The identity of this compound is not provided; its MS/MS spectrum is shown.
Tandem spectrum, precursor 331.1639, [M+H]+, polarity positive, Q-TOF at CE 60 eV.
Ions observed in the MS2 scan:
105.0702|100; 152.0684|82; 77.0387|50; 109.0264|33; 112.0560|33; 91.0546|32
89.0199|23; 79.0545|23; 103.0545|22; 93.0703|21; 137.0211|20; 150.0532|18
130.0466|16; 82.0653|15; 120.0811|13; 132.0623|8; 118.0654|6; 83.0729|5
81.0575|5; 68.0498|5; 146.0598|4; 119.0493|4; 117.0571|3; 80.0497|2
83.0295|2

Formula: C16H21F3N2O2
Resolved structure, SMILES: COCc1ccccc1CNC(=O)C1CN(C)CC1C(F)(F)F
